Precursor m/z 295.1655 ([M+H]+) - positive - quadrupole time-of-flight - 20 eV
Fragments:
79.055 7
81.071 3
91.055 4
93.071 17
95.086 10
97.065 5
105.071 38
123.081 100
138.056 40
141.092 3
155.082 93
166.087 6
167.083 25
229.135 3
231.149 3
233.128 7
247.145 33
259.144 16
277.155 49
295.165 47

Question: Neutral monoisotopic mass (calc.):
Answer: 294.1580
Question: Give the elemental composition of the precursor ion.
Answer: C15H23N2O4+
Question: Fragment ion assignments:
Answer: 277.155 C15H21N2O3+; 247.145 C14H19N2O2+; 167.083 C8H11N2O2+; 155.082 C7H11N2O2+; 138.056 C7H8NO2+; 123.081 C8H11O+; 105.071 C8H9+; 93.071 C7H9+
Question: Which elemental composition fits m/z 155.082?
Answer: C7H11N2O2+
Question: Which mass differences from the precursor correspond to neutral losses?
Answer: H2O (water) to 277.155
Question: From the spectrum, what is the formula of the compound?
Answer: C15H22N2O4
Question: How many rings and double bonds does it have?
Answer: 6
Question: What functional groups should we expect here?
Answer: amide, alcohol
Question: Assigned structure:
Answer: CCCc1cc(C(=O)NC2CC(O)C23CCOCC3)no1
